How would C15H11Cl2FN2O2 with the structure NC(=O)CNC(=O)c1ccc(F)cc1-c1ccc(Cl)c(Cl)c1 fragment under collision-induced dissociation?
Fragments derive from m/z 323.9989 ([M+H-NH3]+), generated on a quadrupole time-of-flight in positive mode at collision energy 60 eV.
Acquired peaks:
168.037	9
169.045	12
203.006	11
204.014	100
232.009	40
Collision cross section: 167.4
